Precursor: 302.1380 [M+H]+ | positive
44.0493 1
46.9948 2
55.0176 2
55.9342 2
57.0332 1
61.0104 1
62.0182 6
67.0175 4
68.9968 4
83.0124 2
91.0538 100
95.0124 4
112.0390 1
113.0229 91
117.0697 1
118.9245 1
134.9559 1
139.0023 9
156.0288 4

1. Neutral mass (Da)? 301.1314
2. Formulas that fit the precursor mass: C17H19NO4 (-2.3 ppm), C8H18F3N7S (+3.6 ppm), C10H25ClN3O3P (-4.9 ppm); 15 CHNOPSFCl formulas within 5 ppm
3. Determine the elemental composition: C17H19NO4
4. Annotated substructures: amide, benzene ring
5. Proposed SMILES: CCOc1coc(C(=O)NCCCc2ccccc2)cc1=O
6. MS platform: Orbitrap ID-X
7. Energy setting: NCE 60%
